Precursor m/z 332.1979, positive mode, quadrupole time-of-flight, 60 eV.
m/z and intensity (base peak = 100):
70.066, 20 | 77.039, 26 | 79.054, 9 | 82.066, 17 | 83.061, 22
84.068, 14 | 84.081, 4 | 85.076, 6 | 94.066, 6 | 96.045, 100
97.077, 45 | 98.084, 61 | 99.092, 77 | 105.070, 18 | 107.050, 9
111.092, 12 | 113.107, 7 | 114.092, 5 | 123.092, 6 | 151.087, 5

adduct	[M+H]+
neutral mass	331.1896
precursor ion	C18H26N3O3+
fragments	105.070 C8H9+; 99.092 C5H11N2+; 98.084 C5H10N2+; 97.077 C5H9N2+; 96.045 C5H6NO+; 83.061 C4H7N2+; 77.039 C6H5+; 70.066 C4H8N+
diagnostic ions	77.039 = phenyl
formula	C18H25N3O3
rdbe	8
groups	alcohol; tertiary amine; benzene ring; piperazine
smiles	Cc1cc(CN2CCN(CC(O)COc3ccccc3)CC2)on1
